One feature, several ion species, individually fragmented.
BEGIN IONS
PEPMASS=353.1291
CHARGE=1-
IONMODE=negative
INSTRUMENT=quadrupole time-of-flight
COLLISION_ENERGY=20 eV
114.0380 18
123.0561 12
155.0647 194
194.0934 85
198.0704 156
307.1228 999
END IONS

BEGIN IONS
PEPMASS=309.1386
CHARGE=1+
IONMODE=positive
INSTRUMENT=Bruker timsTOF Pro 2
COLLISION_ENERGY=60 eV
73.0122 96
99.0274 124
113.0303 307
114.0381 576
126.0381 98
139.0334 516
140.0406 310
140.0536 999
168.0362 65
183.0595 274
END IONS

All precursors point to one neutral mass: 308.1309 from 353.1291 as [M+HCOO]-; 308.1313 from 309.1386 as [M+H]+.
1. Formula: C14H20N4O2S
2. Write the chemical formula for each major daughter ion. from the [M+H]+ precursor, 140.0536 C7H10NS+, 140.0406 C6H8N2S+, 139.0334 C6H7N2S+, 114.0381 C5H8NS+, 113.0303 C5H7NS+
3. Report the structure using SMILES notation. Cc1nc(C)c(C(C)NC(=O)NCc2c(C)noc2C)s1
